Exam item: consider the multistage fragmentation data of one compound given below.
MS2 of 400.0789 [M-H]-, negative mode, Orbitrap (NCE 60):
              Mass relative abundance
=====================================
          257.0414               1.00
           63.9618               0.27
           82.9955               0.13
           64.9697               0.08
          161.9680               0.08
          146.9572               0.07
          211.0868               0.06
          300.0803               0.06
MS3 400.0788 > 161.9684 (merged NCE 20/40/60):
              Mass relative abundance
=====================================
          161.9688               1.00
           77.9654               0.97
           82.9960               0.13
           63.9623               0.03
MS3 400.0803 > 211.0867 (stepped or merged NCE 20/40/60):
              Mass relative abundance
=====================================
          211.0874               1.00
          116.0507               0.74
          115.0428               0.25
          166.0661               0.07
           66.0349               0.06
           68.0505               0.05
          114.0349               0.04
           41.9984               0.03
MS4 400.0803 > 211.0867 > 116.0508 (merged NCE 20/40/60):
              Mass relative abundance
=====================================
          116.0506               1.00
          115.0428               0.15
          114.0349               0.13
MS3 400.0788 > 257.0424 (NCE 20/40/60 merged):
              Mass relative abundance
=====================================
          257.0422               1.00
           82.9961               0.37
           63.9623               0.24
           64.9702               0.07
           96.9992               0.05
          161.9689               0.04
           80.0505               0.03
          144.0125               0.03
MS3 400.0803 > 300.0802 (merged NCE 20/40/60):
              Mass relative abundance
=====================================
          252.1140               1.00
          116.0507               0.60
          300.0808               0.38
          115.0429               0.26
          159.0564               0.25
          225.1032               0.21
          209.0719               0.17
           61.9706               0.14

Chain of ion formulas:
C19H18N3O3S2- -(C15H14N2O)-> C4H4NO2S2-
C19H18N3O3S2- -(C6H7NO2S2)-> C13H11N2O- -(C5H5NO)-> C8H6N-
C19H18N3O3S2- -(C9H5NO)-> C10H13N2O2S2-
C19H18N3O3S2- -(C4H4OS)-> C15H14N3O2S-
formula	C19H19N3O3S2
smiles	c1cc(C(=O)N2CC3CC2CC3NS(=O)(=O)c2cccs2)cc2[nH]ccc12
